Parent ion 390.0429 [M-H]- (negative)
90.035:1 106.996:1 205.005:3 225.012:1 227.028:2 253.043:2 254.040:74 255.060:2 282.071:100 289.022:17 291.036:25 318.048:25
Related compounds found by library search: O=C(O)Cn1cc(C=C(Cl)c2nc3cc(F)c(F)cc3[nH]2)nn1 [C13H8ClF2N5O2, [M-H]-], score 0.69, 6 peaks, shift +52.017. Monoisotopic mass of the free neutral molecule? 391.0506. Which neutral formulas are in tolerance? C16H14ClN5O3S (-1.1 ppm), C9H16ClF5N3O4P (+3.7 ppm), C16H10F5NO5 (+5.8 ppm), C12H13ClF2N7O2P (-5.9 ppm); 193 CHNOPSFCl formulas within 10 ppm. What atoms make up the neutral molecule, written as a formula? C16H14ClN5O3S. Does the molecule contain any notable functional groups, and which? carboxylic acid, thiophene, pyrimidine. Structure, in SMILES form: O=C(O)Cn1cc(C=C(Cl)c2nc3sc4c(c3c(=O)[nH]2)CCCC4)nn1. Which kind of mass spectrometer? Bruker timsTOF Pro 2. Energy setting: stepped 20/40/60 eV. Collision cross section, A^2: 201.9.
